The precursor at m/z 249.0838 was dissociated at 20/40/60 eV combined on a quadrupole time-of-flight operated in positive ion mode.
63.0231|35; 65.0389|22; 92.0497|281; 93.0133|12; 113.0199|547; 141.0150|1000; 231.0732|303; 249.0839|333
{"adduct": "[M+H]+", "candidate_formulas": "C13H10F2N2O (+1.6 ppm), C16H9FN2 (+6.2 ppm), C8H16F3O3P (-9.6 ppm); 19 CHNOPSFCl formulas within 10 ppm", "formula": "C13H10F2N2O", "fragments": "231.0732 C13H9F2N2+; 141.0150 C7H3F2O+; 113.0199 C6H3F2+; 92.0497 C6H6N+; 63.0231 C5H3+", "neutral_losses": "H2O (water) to 231.0732", "smiles": "O=C(NCc1ccccn1)c1ccc(F)cc1F"}
